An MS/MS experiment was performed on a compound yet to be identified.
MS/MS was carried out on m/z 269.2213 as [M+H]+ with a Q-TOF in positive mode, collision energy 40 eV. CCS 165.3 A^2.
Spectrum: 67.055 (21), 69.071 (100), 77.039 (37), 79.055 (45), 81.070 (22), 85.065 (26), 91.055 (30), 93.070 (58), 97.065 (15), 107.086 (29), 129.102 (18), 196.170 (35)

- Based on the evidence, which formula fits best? C15H28N2O2
- SMILES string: CCNC(=O)CN(C)CC1(C2CCCCO2)CCC1
